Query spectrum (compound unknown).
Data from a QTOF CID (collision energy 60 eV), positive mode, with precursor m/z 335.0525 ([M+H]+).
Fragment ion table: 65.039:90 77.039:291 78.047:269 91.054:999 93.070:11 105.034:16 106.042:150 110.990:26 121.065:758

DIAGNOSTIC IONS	91.054 = benzyl/tropylium; 77.039 = phenyl
FORMULA	C15H14N2O3S2
GROUPS	methoxy; benzene ring; thiophene
SMILES	COc1cccc(CS(=O)Cc2noc(-c3ccsc3)n2)c1
